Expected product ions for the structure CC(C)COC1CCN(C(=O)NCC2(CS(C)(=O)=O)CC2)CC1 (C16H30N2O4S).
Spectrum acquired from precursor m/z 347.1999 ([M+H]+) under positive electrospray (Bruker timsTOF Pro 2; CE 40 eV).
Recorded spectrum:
```
picco 67.055 int. 5
picco 81.001 int. 2
picco 82.066 int. 2
picco 84.082 int. 100
picco 110.060 int. 3
picco 128.071 int. 46
picco 147.048 int. 6
picco 158.155 int. 4
```
